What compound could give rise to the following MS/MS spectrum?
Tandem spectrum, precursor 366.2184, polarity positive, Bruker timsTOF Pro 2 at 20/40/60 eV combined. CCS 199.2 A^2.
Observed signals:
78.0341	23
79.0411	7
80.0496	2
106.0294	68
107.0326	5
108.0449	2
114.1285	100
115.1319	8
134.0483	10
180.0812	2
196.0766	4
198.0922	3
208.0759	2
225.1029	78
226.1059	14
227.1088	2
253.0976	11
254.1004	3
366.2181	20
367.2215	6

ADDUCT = [M+H]+
FORMULA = C22H27N3O2
NAME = N-[1-(azocan-1-yl)-1-oxo-3-phenylpropan-2-yl]pyridine-3-carboxamide
SMILES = O=C(NC(Cc1ccccc1)C(=O)N1CCCCCCC1)c1cccnc1
